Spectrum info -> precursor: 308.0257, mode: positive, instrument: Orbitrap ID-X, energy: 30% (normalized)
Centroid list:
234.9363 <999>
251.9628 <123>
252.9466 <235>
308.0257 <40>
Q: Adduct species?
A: [M+H]+
Q: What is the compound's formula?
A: C9H14IN3O
Q: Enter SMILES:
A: CCC(C)NC(=O)c1nn(C)cc1I
